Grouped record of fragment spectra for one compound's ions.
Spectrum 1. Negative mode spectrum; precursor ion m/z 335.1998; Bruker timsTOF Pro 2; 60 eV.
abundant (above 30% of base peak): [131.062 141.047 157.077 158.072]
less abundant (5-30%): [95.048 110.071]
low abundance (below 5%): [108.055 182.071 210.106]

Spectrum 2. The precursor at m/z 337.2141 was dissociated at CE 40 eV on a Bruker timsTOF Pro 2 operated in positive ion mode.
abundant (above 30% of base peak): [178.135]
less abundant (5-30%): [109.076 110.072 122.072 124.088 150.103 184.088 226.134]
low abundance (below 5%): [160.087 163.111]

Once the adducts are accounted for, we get 336.2071 from 335.1998 as [M-H]-, 336.2068 from 337.2141 as [M+H]+.
So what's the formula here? C19H24N6
Note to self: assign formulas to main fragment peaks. from the [M-H]- precursor, 158.072 C9H8N3-, 157.077 C10H9N2-, 141.047 C9H5N2-, 131.062 C8H7N2-, 95.048 C4H5N3-
Write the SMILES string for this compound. Cc1cc(N2CCCC(Nc3ncnc4c(C)cccc34)C2)n(C)n1
